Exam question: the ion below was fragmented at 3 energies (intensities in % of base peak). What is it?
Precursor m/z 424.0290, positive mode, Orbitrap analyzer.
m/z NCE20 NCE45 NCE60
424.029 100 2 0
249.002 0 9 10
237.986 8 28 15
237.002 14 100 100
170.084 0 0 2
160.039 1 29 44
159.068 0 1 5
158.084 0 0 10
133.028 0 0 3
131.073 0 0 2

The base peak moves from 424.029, C20H15BrN3O3+, at the lowest energy to 237.002, C10H10BrN2+, at the highest.
Adduct	[M+H]+
Fragments	237.002 C10H10BrN2+; 160.039 C9H6NO2+; 158.084 C10H10N2+
Formula	C20H14BrN3O3
Smiles	Cc1cc(NC(=O)CN2C(=O)c3ccccc3C2=O)c2cc(Br)ccc2n1
